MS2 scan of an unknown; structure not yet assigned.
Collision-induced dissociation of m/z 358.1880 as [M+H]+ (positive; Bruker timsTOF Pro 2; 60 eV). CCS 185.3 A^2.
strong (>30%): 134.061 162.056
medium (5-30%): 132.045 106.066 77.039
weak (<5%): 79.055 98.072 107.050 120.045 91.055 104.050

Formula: C18H23N5O3
Groups: lactam; alcohol; tertiary amine; benzene ring; piperidine
Smiles: Cn1cnnc1CC1(O)CCCN(Cc2ccc3c(c2)NC(=O)CO3)C1
